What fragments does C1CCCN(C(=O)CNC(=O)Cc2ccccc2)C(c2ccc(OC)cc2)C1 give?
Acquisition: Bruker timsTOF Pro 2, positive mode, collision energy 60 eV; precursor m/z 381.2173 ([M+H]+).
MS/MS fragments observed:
S > 30 %: 121.066
M 5–30 %: 91.055	147.081
W ≤ 5 %: 77.039	117.071	132.058	135.081
